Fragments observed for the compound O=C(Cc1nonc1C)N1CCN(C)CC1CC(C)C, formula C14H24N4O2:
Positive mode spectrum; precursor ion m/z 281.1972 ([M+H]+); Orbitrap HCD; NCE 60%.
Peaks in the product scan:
{44.0494, 52}[C2H6N+] {55.0541, 41}[C4H7+] {56.0129, 6}[C2H2NO+] {57.0697, 2}[C4H9+] {58.0285, 2}[C2H4NO+] {58.0650, 16}[C3H8N+] {68.0129, 3}[C3H2NO+] {70.0649, 3}[C4H8N+] {83.0853, 15}[C6H11+] {98.0837, 3}[C5H10N2+] {111.0552, 100}[C5H7N2O+] {114.1276, 28}[C7H16N+] {125.0709, 9}[C6H9N2O+] {127.0502, 7}[C5H7N2O2+] {140.1435, 4}[C9H18N+] {157.1701, 18}[C9H21N2+]
